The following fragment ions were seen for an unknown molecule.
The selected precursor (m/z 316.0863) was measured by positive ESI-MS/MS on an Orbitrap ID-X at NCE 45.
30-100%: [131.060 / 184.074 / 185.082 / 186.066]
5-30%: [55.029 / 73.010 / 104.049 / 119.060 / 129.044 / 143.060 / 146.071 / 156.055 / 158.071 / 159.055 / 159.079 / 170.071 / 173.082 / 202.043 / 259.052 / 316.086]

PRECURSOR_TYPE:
[M+H]+
Provide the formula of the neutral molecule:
C14H13N5O2S
Can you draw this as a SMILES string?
CC(=O)CSc1nnc(-c2cnn(-c3ccccc3)c2N)o1
